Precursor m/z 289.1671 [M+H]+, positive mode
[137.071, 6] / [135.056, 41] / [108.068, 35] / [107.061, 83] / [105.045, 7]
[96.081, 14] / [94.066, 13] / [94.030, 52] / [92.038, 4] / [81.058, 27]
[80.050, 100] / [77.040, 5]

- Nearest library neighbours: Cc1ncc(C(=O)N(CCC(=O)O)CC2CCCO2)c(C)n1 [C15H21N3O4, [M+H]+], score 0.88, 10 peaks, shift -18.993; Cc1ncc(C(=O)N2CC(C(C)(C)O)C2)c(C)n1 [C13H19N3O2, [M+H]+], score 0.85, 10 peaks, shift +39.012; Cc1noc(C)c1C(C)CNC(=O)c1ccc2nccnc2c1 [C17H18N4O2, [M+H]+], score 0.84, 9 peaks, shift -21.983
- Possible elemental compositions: C12H21FN4O3 (+0.2 ppm), C15H20N4O2 (+4.2 ppm), C12H24N4O2S (-7.5 ppm), C12H21F5N2 (-9.3 ppm); 18 CHNOPSFCl formulas within 10 ppm
- Best-fit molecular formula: C15H20N4O2
- Peak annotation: 135.056 C7H7N2O+, 108.068 C6H8N2+, 107.061 C6H7N2+, 94.030 C5H4NO+, 80.050 C5H6N+
- Proposed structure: Cc1ncc(C(=O)NC(C)Cc2c(C)noc2C)c(C)n1
- MS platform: Bruker timsTOF Pro 2
- Energy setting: 60 eV
- Collision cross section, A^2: 164.8
